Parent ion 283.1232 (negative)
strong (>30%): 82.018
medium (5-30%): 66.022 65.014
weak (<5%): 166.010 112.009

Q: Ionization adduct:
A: [M-H]-
Q: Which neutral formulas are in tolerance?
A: C12H20N4O2S (-0.8 ppm), C13H21N2O3P (+5.3 ppm), C12H17FN4O3 (+7.1 ppm); 26 CHNOPSFCl formulas within 10 ppm
Q: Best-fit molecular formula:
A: C12H20N4O2S
Q: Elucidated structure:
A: O=S(=O)(c1ncc[nH]1)N1CCCC1CN1CCCC1
Q: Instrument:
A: Bruker timsTOF Pro 2
Q: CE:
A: 60 eV
Q: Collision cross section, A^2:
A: 166.2
